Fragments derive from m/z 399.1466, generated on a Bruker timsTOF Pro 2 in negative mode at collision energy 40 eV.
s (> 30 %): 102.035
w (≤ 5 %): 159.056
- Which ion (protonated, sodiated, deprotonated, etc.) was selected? [M-H]-
- Which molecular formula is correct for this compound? C23H20N4O3
- SMILES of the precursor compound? Cc1ccc(Oc2ccc(NC(=O)c3nn(C)c(=O)c4ccccc34)cn2)cc1C
